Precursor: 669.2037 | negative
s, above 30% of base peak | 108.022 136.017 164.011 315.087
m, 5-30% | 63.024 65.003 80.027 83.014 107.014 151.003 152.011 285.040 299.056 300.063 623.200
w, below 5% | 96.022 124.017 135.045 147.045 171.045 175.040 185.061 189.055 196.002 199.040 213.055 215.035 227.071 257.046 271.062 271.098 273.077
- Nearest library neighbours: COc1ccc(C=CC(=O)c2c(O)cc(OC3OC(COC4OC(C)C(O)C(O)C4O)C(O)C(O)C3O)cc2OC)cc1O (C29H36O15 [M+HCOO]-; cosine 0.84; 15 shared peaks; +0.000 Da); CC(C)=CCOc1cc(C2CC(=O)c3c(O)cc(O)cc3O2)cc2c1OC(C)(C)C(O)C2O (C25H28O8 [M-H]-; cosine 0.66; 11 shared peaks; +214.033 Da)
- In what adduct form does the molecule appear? [M+HCOO]-
- What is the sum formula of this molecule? C29H36O15
- Compute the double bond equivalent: 12
- Superclass/class: Phenylpropanoids and polyketides / Flavonoids
- Name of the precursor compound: Methyl hesperidin
- Give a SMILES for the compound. c1cc(C2CC(=O)c3c(O)cc(OC4OC(COC5OC(C)C(O)C(O)C5O)C(O)C(O)C4O)cc3O2)cc(OC)c1OC
- MS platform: Orbitrap ID-X, MSn scans merged into one pseudo-MS2
- Which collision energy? NCE 15/20/40/60 merged
